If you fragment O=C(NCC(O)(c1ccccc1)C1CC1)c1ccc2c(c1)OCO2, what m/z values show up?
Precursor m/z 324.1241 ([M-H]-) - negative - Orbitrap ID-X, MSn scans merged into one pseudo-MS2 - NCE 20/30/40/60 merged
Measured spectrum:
over 30%: 246.077, 91.019, 324.124
5 to 30%: 109.029, 124.040, 178.051, 65.003, 121.029, 41.998, 282.077, 108.022
up to 5%: 93.034, 96.045, 81.034, 148.040, 164.035, 41.003, 120.022, 92.027, 63.024
